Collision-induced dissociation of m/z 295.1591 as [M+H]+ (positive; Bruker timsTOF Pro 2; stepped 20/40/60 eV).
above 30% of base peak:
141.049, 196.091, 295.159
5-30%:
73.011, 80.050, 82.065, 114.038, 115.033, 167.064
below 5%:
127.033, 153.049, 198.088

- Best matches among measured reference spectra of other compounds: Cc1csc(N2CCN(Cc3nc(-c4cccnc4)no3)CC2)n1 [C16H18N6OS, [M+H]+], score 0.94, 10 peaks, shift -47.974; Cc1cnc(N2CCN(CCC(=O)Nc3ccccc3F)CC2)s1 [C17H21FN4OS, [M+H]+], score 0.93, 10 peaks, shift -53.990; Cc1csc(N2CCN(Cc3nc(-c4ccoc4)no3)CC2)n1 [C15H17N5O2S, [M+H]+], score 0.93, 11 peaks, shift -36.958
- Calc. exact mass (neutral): 294.1514
- Which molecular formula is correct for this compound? C14H22N4OS
- Precursor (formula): C14H23N4OS+
- Interpreted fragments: 196.091 C9H14N3S+, 167.064 C8H11N2S+, 141.049 C6H9N2S+, 115.033 C4H7N2S+, 82.065 C5H8N+
- Write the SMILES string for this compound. Cc1csc(N2CCN(CC(=O)N3CCCC3)CC2)n1
- Name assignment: 2-[4-(4-methyl-1,3-thiazol-2-yl)piperazin-1-yl]-1-(pyrrolidin-1-yl)ethan-1-one
